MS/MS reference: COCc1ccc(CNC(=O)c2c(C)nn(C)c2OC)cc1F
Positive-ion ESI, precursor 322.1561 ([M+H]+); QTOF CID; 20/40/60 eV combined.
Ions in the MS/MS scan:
+++ (above 30% of base peak): [123.060,127.087,138.042,153.065,290.128,322.158]
++ (5-30%): [83.028,91.054,101.038,103.053,109.043,111.056,112.061,122.056,137.036,138.071,139.051,168.080,290.137]
